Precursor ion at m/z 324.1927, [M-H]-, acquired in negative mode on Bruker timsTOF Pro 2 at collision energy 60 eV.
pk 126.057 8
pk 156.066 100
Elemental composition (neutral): C16H27N3O4
Any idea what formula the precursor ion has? C16H26N3O4-
RDB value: 5
Suggested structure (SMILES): CC1(C)CCN(CCNC(=O)N2CC3COCC3(C(=O)O)C2)C1
